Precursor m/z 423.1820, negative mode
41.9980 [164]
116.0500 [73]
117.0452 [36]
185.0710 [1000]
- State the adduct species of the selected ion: [M-H]-
- Which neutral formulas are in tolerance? C21H25ClN8 (+0.5 ppm), C26H24N4O2 (-1.5 ppm), C17H31F2N4O2PS (+4.6 ppm); 70 CHNOPSFCl formulas within 5 ppm
- Formula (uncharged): C26H24N4O2
- Which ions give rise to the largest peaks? 185.0710 C11H9N2O-, 116.0500 C8H6N-, 41.9980 CNO-
- Functional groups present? amide, methoxy, benzene ring, indole, imidazole
- Structure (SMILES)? COCCn1c(C(=O)NC(c2ccccc2)c2nc3ccccc3[nH]2)cc2ccccc21
- Instrument: Orbitrap ID-X
- CE: NCE 45
